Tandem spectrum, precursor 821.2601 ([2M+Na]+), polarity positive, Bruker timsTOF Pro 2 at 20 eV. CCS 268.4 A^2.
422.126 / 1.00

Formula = C19H21N5O3S
